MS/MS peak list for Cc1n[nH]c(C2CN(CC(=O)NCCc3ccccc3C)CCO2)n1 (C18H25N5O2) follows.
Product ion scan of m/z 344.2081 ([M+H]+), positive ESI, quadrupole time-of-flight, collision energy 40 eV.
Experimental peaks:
intense (above 30% of base peak) at m/z 110.072 [C5H8N3+] / 119.086 [C9H11+] / 181.109 [C8H13N4O+].
moderate (5-30%) at m/z 84.045 [C4H6NO+] / 98.060 [C5H8NO+] / 151.099 [C7H11N4+] / 153.114 [C7H13N4+] / 247.144 [C14H19N2O2+].
faint (below 5%) at m/z 134.072 [C7H8N3+] / 148.112 [C10H14N+] / 163.099 [C8H11N4+] / 219.150 [C13H19N2O+].
Ion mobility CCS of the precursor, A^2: 180.2
